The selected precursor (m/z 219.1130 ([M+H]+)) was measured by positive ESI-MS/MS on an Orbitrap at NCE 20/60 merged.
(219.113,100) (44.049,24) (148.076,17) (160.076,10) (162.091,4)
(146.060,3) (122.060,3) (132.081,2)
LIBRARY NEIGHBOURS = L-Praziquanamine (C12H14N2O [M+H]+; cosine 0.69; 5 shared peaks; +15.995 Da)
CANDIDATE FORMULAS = C12H14N2O2 (+0.9 ppm), C9H15FN2O3 (-4.3 ppm), C7H15ClN6 (+4.8 ppm)
FORMULA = C12H14N2O2
CLASS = Alkaloids and derivatives / Lupin alkaloids
SMILES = O=CN1CC2CC(C1)c1cccc(=O)n1C2
NAME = N-Formylcytisine
REPORTED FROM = Spartium junceum, Maackia tashiroi, Ulex europaeus and 27 more
